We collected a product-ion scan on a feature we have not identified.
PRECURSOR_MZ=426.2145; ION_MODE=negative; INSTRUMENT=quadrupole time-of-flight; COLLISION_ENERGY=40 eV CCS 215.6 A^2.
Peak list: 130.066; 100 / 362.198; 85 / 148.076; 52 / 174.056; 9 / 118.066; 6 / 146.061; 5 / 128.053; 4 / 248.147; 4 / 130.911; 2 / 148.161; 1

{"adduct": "[M+HCOO]-", "neutral_mass": "381.2165", "precursor_ion": "C22H28N5O4-", "fragments": "362.198 C21H24N5O-, 148.076 C9H10NO-, 130.066 C9H8N-", "formula": "C21H27N5O2", "rdbe": "11", "groups": "alcohol, tertiary amine, urea, benzene ring, pyridine, piperazine", "name": "3-(2-hydroxy-2,3-dihydro-1H-inden-1-yl)-1-{[6-(4-methylpiperazin-1-yl)pyridin-3-yl]methyl}urea", "smiles": "CN1CCN(c2ccc(CNC(=O)NC3c4ccccc4CC3O)cn2)CC1"}
